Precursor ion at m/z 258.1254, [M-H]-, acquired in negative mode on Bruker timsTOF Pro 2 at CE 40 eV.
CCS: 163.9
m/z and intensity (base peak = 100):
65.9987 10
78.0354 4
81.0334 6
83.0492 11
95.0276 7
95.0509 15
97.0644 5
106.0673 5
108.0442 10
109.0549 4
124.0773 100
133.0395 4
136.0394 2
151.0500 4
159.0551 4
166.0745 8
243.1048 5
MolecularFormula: C14H17N3O2. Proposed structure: O=C(NCc1cccnc1)c1c(C)noc1C(C)C.
